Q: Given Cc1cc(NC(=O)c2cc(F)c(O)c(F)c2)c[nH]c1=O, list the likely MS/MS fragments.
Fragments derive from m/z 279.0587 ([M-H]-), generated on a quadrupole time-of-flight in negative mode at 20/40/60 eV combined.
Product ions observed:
mz <- c(279.0596, 149.0362, 129.0154, 128.0075, 127.0002, 109.0096, 89.0037)
intensity <- c(100, 5, 86, 10, 2, 4, 8)
ann <- c("C13H9F2N2O3-", "C7H5N2O2-", "C6H3F2O-", "C6H2F2O-", "C6HF2O-", "C6H2FO-", "C6HO-")
